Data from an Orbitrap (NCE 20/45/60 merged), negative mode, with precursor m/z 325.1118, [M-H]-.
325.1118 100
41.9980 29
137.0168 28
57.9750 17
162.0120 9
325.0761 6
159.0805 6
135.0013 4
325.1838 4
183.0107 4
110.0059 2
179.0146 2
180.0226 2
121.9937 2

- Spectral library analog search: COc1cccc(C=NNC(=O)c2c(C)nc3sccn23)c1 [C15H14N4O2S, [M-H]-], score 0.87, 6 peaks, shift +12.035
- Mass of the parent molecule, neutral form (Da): 326.1201
- Formulas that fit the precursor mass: C9H22N6O3S2 (-1.2 ppm), C10H15FN10S (+1.5 ppm), C17H18N4OS (-3.2 ppm), C11H23ClN4O3S (+3.5 ppm); 28 CHNOPSFCl formulas within 5 ppm
- Molecular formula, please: C17H18N4OS
- Precursor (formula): C17H17N4OS-
- Present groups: amide, benzene ring, imidazole, thiazole
- Predicted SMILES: Cc1nc2sccn2c1C(=O)NN=Cc1ccc(C(C)C)cc1
